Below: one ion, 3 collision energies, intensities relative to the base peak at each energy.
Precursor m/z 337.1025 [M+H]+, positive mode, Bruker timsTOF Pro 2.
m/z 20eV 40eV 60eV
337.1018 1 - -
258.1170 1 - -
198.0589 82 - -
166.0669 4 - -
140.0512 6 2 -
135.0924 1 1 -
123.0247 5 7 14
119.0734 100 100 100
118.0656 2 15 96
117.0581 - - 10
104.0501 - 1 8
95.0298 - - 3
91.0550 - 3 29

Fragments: 123.0247 C7H4FO+; 119.0734 C8H9N+; 118.0656 C8H8N+
Formula: C16H17FN2O3S
Smiles: CC(NC(=O)c1ccccc1F)c1ccccc1NS(C)(=O)=O
